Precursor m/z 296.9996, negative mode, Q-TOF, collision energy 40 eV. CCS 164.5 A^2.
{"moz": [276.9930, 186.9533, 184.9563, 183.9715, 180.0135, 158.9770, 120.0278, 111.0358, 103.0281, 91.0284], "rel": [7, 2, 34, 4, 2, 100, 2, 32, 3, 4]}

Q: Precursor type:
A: [M-H]-
Q: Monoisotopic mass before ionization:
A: 298.0076
Q: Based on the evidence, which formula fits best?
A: C13H9Cl2FN2O
Q: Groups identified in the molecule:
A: amide, benzene ring, pyridine, aryl fluoride, aryl chloride
Q: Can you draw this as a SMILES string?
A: O=C(Cc1ccc(Cl)c(Cl)c1)Nc1ccncc1F
